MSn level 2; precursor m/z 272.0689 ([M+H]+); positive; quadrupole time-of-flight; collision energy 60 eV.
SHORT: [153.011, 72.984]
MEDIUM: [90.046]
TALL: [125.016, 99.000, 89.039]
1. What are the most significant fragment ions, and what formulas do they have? 153.011 C8H6ClO+; 125.016 C7H6Cl+; 90.046 C7H6+; 89.039 C7H5+
2. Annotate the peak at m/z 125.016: C7H6Cl+
3. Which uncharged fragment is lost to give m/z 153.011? C4H9NO3
4. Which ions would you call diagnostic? 125.016 = chlorobenzyl
5. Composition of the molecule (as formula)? C12H14ClNO4
6. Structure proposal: Cc1c(Cl)cccc1C(=O)NCC(C)(O)C(=O)O
